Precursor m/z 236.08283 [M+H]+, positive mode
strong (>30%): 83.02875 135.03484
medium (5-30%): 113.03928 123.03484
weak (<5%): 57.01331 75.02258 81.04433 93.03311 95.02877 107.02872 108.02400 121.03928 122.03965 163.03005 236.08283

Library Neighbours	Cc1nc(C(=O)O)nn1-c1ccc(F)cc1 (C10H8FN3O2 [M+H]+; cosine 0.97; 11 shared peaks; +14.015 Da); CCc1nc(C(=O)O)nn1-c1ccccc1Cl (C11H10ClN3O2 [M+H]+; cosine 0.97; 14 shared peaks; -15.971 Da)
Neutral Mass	235.0757
Formula	C11H10FN3O2
Name	5-ethyl-1-(2-fluorophenyl)-1H-1,2,4-triazole-3-carboxylic acid
Smiles	CCc1nc(C(=O)O)nn1-c1ccccc1F
Instrument	Orbitrap ID-X
Collision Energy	NCE 60
